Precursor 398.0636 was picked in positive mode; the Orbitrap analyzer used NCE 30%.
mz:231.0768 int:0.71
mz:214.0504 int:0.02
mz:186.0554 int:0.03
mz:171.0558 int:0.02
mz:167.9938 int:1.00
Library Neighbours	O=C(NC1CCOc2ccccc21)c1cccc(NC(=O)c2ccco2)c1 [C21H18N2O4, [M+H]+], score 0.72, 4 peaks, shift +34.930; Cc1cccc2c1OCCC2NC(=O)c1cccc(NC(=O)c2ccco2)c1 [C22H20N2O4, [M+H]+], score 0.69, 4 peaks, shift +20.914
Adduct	[M+H]+
Candidate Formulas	C10H17FN7O3PS2 (+1.8 ppm), C19H15N3O3S2 (+2.1 ppm), C15H14F2N5O2PS (-2.7 ppm), C12H25Cl2NO5S2 (+3.0 ppm), C16H20Cl2F2NO2P (-3.4 ppm); 101 CHNOPSFCl formulas within 5 ppm
Formula	C19H15N3O3S2
Fragments	231.0768 C12H11N2O3+; 186.0554 C11H8NO2+; 167.9938 C7H6NS2+
Class	Cinnamic acids and derivatives / Hydroxycinnamic acids and derivatives
Smiles	COc1cc(C=C(C#N)C(N)=O)cc(CSc2nc3ccccc3s2)c1O
Name	Tyrphostin AG 825
